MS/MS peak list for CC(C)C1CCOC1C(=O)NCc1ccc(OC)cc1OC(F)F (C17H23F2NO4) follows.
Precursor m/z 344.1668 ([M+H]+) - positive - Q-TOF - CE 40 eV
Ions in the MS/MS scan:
strong (>30%): 139.056 [C8H8FO+] 187.057 [C9H9F2O2+]
medium (5-30%): 83.086 [C6H11+] 113.097 [C7H13O+] 137.060
weak (<5%): 91.055 95.086 [C7H11+] 109.045 [C7H6F+]
